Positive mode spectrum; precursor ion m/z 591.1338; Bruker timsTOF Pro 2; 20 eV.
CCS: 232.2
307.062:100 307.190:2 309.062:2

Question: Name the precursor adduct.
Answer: [2M+Na]+
Question: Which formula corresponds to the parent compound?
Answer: C13H14ClFN2O2
